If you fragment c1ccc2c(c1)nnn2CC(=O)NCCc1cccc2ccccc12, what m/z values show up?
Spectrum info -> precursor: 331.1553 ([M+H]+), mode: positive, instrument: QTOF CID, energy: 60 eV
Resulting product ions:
**below 5%** 140.0617 [C11H8+] 243.1032 106.0666 242.0975
**5-30%** 129.0693 [C10H9+] 167.0850 170.0966 [C12H12N+] 169.0892 [C12H11N+] 168.0825 [C12H10N+] 151.0546 [C12H7+] 77.0380 [C6H5+] 230.0960
**above 30% of base peak** 153.0702 [C12H9+] 152.0622 [C12H8+] 141.0703 [C11H9+] 155.0832 115.0543 165.0702 128.0619 [C10H8+] 127.0546 [C10H7+]
CCS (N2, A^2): 171.9
